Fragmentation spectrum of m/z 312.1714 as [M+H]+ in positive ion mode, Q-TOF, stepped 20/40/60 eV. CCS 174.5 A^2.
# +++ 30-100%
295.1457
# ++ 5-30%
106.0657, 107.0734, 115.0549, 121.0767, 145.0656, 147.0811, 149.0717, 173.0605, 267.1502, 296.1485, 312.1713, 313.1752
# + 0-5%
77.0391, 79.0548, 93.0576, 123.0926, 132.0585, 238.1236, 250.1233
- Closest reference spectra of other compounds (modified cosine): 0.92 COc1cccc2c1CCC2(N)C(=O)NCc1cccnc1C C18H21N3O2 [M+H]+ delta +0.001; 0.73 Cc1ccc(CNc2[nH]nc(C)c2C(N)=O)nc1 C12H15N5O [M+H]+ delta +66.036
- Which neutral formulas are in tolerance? C18H21N3O2 (+2.4 ppm), C17H26ClNO2 (-3.5 ppm), C11H26FN5S2 (+8.9 ppm); 24 CHNOPSFCl formulas within 10 ppm
- Write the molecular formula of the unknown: C18H21N3O2
- Write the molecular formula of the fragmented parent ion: C18H22N3O2+
- Assign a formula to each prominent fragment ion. 295.1457 C18H19N2O2+, 149.0717 C8H9N2O+, 115.0549 C9H7+, 107.0734 C7H9N+, 106.0657 C7H8N+
- IHD? 10
- Connectivity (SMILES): COc1cccc2c1CCC2(N)C(=O)NCc1ccc(C)nc1
